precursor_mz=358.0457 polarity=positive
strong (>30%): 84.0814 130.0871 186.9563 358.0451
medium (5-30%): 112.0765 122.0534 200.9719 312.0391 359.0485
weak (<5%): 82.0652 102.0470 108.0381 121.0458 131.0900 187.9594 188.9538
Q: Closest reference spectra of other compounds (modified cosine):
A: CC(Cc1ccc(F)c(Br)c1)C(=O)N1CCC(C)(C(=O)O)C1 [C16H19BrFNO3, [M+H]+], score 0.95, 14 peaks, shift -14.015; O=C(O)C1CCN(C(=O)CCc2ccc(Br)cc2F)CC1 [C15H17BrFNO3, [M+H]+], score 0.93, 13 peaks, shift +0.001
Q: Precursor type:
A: [M+H]+
Q: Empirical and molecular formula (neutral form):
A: C15H17BrFNO3
Q: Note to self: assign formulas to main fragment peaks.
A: 186.9563 C7H5BrF+, 130.0871 C6H12NO2+, 84.0814 C5H10N+
Q: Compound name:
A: 1-[3-(4-bromo-2-fluorophenyl)propanoyl]-3-methylpyrrolidine-3-carboxylic acid
Q: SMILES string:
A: CC1(C(=O)O)CCN(C(=O)CCc2ccc(Br)cc2F)C1
Q: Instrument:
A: Bruker timsTOF Pro 2
Q: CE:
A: stepped 20/40/60 eV
Q: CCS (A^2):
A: 172.1
